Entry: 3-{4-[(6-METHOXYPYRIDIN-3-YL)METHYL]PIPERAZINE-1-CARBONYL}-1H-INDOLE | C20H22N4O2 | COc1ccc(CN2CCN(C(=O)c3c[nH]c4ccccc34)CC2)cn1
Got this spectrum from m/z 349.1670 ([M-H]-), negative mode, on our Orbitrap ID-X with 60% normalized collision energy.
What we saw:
strong (>30%): 171.055 [C10H7N2O-] 226.097 [C13H12N3O-]
medium (5-30%): 41.998 [CNO-] 116.050 [C8H6N-] 131.037 143.037 185.071 [C11H9N2O-] 199.087 [C12H11N2O-]
